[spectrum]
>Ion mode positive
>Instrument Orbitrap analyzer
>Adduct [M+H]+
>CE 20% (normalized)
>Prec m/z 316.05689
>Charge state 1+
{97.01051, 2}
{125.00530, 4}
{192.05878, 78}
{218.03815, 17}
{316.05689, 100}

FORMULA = C15H13N3OS2
SMILES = O=C(Cc1cccs1)Nc1nnc(Cc2ccccc2)s1
